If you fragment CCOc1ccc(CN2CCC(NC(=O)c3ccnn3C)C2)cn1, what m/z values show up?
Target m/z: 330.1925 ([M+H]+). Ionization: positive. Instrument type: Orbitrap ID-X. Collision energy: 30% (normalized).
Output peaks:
108.0440 347 C6H6NO+
133.0648 56
136.0389 66
136.0754 999 C8H10NO+
173.1070 56 C11H13N2+
243.1129 92
